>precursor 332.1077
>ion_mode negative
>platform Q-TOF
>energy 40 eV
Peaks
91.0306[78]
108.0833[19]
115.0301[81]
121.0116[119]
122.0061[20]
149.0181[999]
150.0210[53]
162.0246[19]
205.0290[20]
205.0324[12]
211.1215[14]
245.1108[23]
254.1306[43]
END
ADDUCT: [M-H]-
FORMULA: C16H19N3O3S
NAME: 2-cyclohexyl-2-{[5-(1H-pyrazol-3-yl)thiophen-2-yl]formamido}acetic acid
SMILES: O=C(NC(C(=O)O)C1CCCCC1)c1ccc(-c2cc[nH]n2)s1
